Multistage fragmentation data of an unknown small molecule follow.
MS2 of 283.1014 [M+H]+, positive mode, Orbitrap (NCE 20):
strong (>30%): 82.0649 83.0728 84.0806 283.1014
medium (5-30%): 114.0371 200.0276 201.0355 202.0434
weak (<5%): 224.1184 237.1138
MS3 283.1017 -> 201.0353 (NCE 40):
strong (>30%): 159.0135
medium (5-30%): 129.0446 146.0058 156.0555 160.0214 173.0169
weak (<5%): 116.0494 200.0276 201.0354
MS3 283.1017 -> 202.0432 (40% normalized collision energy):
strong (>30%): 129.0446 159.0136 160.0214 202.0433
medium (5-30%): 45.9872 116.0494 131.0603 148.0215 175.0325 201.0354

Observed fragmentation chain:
C15H15N4S+ -(C5H8N)-> C10H7N3S+
C15H15N4S+ -(C5H7N)-> C10H8N3S+
FORMULA	C15H14N4S
NAME	Remodelin
SMILES	N#Cc1ccc(-c2csc(NN=C3CCCC3)n2)cc1
